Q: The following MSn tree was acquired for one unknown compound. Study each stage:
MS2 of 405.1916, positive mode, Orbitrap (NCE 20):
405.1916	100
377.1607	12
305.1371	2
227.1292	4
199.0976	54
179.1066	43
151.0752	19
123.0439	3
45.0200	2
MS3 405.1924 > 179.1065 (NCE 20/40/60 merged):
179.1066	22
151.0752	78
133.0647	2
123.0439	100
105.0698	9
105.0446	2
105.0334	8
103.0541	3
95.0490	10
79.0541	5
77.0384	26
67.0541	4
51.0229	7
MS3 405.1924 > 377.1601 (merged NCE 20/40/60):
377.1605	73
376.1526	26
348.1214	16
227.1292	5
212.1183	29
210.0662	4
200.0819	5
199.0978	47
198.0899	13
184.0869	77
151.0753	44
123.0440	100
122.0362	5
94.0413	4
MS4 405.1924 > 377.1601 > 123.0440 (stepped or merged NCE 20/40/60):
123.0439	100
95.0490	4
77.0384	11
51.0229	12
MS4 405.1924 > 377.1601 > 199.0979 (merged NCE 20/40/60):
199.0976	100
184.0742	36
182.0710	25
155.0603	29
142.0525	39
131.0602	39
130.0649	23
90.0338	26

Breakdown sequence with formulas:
C23H25N4O3+ -(C12H10N4O)-> C11H15O2+
C23H25N4O3+ -(C2H4)-> C21H21N4O3+ -(C10H10O3)-> C11H11N4+
1. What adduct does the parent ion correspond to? [M+H]+
2. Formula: C23H24N4O3
3. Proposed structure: n1(C)nccc1-c1cccc(-c2noc(Cc3ccc(OCC)c(OCC)c3)n2)c1
4. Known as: 5-[(3,4-DIETHOXYPHENYL)METHYL]-3-[3-(1-METHYL-1H-PYRAZOL-5-YL)PHENYL]-1,2,4-OXADIAZOLE
